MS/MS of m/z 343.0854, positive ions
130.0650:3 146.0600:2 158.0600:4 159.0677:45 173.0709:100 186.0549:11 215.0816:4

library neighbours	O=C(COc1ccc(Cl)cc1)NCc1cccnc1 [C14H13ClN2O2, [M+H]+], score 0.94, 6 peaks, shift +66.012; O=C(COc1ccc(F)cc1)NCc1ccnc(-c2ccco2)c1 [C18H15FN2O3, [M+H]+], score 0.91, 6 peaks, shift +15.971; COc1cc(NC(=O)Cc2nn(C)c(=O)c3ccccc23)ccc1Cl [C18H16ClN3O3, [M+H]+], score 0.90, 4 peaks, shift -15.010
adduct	[M+H]+
candidate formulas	C18H15ClN2O3 (+2.9 ppm), C11H17F2N2O6P (-3.2 ppm), C16H17ClF2N2S (+3.6 ppm), C11H18O12 (-5.0 ppm); 51 CHNOPSFCl formulas within 5 ppm
formula	C18H15ClN2O3
fragments	215.0816 C12H11N2O2+, 186.0549 C11H8NO2+, 173.0709 C10H9N2O+, 158.0600 C10H8NO+
groups	amide, benzene ring, pyridine, furan, aryl chloride
smiles	O=C(COc1ccc(Cl)cc1)NCc1cncc(-c2ccco2)c1
instrument	Orbitrap ID-X
collision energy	NCE 60
